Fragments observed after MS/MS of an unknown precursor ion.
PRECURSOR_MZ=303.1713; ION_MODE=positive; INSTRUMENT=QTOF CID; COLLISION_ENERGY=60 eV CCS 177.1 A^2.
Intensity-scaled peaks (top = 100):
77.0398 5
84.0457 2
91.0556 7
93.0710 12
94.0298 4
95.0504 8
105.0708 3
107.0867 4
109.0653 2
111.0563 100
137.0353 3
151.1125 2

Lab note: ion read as [M+H]+, so M = 303.1713 - 1.0073 = 302.1640 Da.
How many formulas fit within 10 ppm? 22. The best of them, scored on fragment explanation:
C10H22N8OS +1.0 ppm, 100%
C17H22N2O3 +3.2 ppm, 100%
C12H23ClN6O +6.1 ppm, 100%
Tie-break: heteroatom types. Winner C17H22N2O3 (+3.2 ppm, RDBE 8); runner-up C10H22N8OS needs more element kinds.
Candidate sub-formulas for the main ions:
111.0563 C5H7N2O+, loss of C12H16O2
95.0504 C6H7O+, loss of C11H16N2O2
93.0710 C7H9+, loss of C10H14N2O3
91.0556 C7H7+, loss of C10H16N2O3
77.0398 C6H5+, loss of C11H18N2O3
Substructures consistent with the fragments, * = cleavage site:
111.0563 *Nc1cnccc1O
Confirmed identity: 2-(3-hydroxyadamantan-1-yl)-N-(4-hydroxypyridin-3-yl)acetamide, C17H22N2O3, C1C2CC3CC(O)(C2)CC1(CC(=O)Nc1cnccc1O)C3
